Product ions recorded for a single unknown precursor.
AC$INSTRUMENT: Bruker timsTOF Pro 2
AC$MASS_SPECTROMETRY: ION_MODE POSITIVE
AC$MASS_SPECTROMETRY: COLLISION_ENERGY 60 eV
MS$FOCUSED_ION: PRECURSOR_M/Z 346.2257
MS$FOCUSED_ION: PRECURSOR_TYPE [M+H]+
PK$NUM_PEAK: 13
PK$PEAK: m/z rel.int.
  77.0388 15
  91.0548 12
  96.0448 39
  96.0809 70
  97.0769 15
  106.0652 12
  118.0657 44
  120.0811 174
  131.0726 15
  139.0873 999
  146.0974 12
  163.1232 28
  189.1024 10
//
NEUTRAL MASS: 345.2165
PRECURSOR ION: C18H28N5O2+
FRAGMENTS: 139.0873 C7H11N2O+; 120.0811 C8H10N+; 118.0657 C8H8N+; 96.0809 C6H10N+; 96.0448 C5H6NO+
FORMULA: C18H27N5O2
RDBE: 8
GROUPS: amide, tertiary amine, aniline nitrogen, urea, benzene ring, piperidine, piperazine
SMILES: C1(NC(=O)N2CCN(c3ccccc3)CC2)CCN(CC(N)=O)CC1
NAME: N-[1-(carbamoylmethyl)piperidin-4-yl]-4-phenylpiperazine-1-carboxamide
